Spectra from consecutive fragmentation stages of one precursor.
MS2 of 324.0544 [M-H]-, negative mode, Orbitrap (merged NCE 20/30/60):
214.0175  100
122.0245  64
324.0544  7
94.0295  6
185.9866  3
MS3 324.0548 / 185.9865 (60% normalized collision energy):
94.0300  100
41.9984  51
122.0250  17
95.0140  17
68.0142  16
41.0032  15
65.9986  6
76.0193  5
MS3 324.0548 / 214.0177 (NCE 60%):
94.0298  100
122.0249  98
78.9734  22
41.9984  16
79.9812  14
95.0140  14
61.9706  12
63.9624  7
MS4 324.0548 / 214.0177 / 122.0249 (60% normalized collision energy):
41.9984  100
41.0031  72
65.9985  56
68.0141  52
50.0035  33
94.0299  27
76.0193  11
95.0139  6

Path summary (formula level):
C14H14NO6S-, minus C8H10O2 gives C6H4NO4S-
C14H14NO6S-, minus C6H6O2 gives C8H8NO4S-
FORMULA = C14H15NO6S
SMILES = O=C(O)C1C=CC(NS(=O)(=O)c2ccc3c(c2)OCCO3)C1
